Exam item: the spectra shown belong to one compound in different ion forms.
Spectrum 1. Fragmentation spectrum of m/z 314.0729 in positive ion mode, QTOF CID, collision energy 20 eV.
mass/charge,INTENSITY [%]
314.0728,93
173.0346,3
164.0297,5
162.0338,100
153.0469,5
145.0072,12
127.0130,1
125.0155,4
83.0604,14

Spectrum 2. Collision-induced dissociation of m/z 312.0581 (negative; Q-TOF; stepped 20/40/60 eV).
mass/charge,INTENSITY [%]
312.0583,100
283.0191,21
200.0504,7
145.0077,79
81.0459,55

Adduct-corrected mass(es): 313.0656 from 314.0729 as [M+H]+, 313.0654 from 312.0581 as [M-H]-.
Question: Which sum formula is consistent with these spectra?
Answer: C13H16ClN3O2S
Question: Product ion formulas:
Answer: from the [M-H]- precursor, 283.0191 C11H10ClN3O2S-, 200.0504 C7H10N3O2S-, 145.0077 C4H5N2O2S-, 81.0459 C4H5N2-
Question: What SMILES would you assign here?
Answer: CCC(NS(=O)(=O)c1cnn(C)c1)c1cccc(Cl)c1
